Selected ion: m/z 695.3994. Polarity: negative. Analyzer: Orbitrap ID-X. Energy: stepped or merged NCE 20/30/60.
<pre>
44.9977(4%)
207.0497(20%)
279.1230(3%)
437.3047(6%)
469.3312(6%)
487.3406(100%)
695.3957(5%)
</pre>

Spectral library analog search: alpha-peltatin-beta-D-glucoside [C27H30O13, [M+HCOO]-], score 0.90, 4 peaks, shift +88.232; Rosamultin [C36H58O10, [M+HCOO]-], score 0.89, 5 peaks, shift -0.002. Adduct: [M+HCOO]-. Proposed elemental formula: C36H58O10. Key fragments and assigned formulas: 487.3406 C30H47O5-; 437.3047 C29H41O3-; 207.0497 C7H11O7-. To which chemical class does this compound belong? Terpene glycosides. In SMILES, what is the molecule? C(O)C1(C)C(O)CCC2(C)C1CCC1(C)C2CC=C2C3C(C(=O)OC4OC(CO)C(O)C(O)C4O)(CCC(C)C3(C)O)CCC21C. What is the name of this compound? Pedunculoside.
